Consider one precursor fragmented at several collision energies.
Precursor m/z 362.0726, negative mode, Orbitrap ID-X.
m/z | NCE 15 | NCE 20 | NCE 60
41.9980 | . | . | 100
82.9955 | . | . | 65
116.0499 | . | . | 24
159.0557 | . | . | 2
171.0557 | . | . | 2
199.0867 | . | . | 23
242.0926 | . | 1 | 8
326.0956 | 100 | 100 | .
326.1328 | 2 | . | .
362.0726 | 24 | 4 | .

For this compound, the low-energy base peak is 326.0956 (C17H16N3O2S-) and the high-energy base peak is 41.9980 (CNO-).
1. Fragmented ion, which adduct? [M+Cl]-
2. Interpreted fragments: 326.0956 C17H16N3O2S-, 199.0867 C12H11N2O-, 116.0499 C8H6N-, 82.9955 C4H3S-, 41.9980 CNO-
3. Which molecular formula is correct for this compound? C17H17N3O2S
4. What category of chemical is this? Indoles and derivatives / Indolecarboxylic acids and derivatives
5. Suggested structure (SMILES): O=C(NCCCNC(=O)c1cccs1)c1cc2ccccc2[nH]1
